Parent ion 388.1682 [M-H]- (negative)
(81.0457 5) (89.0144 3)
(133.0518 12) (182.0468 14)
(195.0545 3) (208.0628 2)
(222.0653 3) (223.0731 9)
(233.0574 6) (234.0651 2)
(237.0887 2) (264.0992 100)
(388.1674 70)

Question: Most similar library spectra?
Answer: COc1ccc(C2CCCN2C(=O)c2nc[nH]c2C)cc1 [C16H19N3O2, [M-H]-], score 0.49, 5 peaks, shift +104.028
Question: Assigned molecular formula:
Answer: C21H20FN7
Question: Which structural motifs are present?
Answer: benzene ring, pyridine, pyrazole, aryl fluoride
Question: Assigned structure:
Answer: CC(Nc1cc(-c2cnn(C)c2)cc(Nc2cnccn2)n1)c1ccc(F)cc1
Question: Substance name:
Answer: ilginatinib
Question: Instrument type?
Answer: Orbitrap ID-X, MSn scans merged into one pseudo-MS2
Question: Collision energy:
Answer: stepped or merged NCE 20/40/45/60
